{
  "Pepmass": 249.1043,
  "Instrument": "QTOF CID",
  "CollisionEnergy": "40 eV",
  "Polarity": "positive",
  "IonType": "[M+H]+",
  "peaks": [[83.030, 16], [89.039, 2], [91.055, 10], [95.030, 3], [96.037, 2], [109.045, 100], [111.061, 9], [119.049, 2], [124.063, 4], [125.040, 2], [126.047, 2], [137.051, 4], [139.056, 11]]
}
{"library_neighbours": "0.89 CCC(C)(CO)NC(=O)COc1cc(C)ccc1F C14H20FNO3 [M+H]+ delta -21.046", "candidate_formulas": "C10H14F2N2O3 (-0.9 ppm), C5H15ClF2N6O (+2.5 ppm), C13H13FN2O2 (+3.7 ppm), C10H17ClF4 (+6.2 ppm), C8H13F5N2O (+8.9 ppm); 17 CHNOPSFCl formulas within 10 ppm", "formula": "C13H13FN2O2", "diagnostic_ions": "109.045 = fluorobenzyl", "groups": "benzene ring, aryl fluoride", "smiles": "Cc1ccc(OCc2nc(C3CC3)no2)cc1F"}
